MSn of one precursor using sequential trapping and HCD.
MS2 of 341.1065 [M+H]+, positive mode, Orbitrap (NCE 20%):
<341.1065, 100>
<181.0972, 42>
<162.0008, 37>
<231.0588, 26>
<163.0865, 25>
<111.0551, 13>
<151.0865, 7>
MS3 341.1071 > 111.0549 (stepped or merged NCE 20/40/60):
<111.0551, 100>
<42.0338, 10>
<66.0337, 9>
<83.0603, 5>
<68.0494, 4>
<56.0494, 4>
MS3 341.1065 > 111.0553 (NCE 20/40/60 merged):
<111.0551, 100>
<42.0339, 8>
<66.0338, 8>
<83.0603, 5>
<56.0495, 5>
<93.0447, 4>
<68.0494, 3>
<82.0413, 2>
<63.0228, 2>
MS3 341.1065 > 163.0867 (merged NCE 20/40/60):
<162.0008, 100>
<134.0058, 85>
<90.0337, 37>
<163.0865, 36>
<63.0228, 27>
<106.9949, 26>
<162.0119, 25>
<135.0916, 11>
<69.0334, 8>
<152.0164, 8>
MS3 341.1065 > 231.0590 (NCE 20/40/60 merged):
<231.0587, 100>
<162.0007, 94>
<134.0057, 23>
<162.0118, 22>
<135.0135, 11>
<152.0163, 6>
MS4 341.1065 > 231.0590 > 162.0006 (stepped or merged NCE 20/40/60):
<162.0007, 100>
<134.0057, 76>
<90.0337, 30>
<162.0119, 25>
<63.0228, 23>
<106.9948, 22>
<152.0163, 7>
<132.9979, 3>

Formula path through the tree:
C17H17N4O2S+ -(C12H10N2OS)-> C5H7N2O+
C17H17N4O2S+ -(C12H10N2OS)-> C5H7N2O+
C17H17N4O2S+ -(C8H6N2OS)-> C9H11N2O+
C17H17N4O2S+ -(C5H6N2O)-> C12H11N2OS+ -(C4H7N)-> C8H4NOS+
{"formula": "C17H16N4O2S", "smiles": "C1C(Cn2nc(C)ccc2=O)CN1C(=O)c1ccc2ncsc2c1"}
